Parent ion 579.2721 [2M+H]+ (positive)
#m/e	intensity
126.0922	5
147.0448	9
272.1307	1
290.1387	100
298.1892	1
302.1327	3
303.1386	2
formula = C16H19NO4
fragments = 290.1387 C16H20NO4+, 147.0448 C9H7O2+, 126.0922 C7H12NO+
smiles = CC(CN(C(=O)c1ccc2c(c1)CCO2)C1CC1)C(=O)O
instrument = Bruker timsTOF Pro 2
collision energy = 20 eV
ccs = 230.0
